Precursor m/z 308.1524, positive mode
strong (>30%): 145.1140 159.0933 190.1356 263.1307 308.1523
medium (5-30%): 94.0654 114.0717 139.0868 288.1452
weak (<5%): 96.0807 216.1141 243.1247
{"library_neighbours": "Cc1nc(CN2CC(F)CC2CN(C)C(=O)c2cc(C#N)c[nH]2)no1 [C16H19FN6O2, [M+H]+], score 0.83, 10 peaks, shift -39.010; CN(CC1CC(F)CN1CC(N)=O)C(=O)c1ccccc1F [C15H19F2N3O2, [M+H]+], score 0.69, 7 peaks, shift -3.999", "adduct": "[M+H]+", "neutral_mass": "307.1445", "formula": "C14H18FN5O2", "precursor_ion": "C14H19FN5O2+", "fragments": "263.1307 C13H16FN4O+; 159.0933 C7H12FN2O+; 145.1140 C7H14FN2+", "smiles": "CN(CC1CC(F)CN1CC(N)=O)C(=O)c1cc(C#N)c[nH]1", "instrument": "Bruker timsTOF Pro 2", "collision_energy": "20 eV", "ccs": "173.8"}
